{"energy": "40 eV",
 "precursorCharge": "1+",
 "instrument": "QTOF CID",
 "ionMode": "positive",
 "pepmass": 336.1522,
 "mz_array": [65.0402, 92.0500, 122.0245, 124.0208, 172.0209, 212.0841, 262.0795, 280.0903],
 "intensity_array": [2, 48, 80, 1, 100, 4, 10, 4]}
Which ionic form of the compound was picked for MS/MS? [M+H]+. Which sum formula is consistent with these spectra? C17H19F2N3O2. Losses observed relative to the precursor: C4H8 (butene) to 280.0903. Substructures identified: amide, pyridine. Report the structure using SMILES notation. CC(C)(C)N(Cc1ccccn1)C(=O)c1ccc(OC(F)F)nc1.
